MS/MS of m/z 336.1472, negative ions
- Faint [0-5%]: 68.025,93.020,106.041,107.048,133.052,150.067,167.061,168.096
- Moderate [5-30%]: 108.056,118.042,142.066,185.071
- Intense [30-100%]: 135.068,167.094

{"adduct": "[M-H]-", "neutral_mass": "337.1539", "formula": "C18H19N5O2", "precursor_ion": "C18H18N5O2-", "fragments": "185.071 C11H9N2O-; 167.094 C7H11N4O-; 142.066 C10H8N-; 135.068 C6H7N4-; 133.052 C6H5N4-; 118.042 C6H4N3-; 108.056 C5H6N3-", "smiles": "COC1CC(c2ncn[nH]2)N(C(=O)c2ccc(-c3ccccc3)[nH]2)C1", "instrument": "Bruker timsTOF Pro 2", "collision_energy": "40 eV", "ccs": "180.9"}
